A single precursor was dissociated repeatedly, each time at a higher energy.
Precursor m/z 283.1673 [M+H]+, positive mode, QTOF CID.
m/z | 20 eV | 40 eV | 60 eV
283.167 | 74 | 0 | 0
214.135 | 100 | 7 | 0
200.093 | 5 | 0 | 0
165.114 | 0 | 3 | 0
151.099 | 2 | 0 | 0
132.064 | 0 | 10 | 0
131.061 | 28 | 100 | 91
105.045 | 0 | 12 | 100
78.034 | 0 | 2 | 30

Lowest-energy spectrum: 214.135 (C13H16N3+) on top. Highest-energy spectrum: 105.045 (C6H5N2+) on top.
1. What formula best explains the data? C15H18N6
2. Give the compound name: 1-({imidazo[1,2-a]pyridin-2-yl}methyl)-2-(1H-1,2,4-triazol-3-yl)piperidine
3. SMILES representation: c1(C2CCCCN2Cc2cn3ccccc3n2)nc[nH]n1
